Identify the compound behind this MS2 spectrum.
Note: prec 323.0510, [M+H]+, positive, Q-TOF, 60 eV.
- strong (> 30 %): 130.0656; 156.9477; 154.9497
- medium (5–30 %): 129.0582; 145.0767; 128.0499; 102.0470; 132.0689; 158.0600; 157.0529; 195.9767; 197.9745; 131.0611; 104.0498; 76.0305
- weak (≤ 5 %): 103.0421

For [M+H]+ the neutral molecule weighs 323.0510 - 1.0073 = 322.0437.
Allowing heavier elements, C13H15BrN4O fits at +2.5 ppm (RDBE 8).
Fragment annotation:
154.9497 C6H4Br+, loss of C7H12N4O
76.0305 C6H4+, loss of C7H12BrN4O
Proposed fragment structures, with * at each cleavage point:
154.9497 *c1cccc(Br)c1
76.0305 *c1cccc(*)c1
Spectrum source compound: Cc1c(C(=O)NC(C)C)nnn1-c1cccc(Br)c1, C13H15BrN4O.
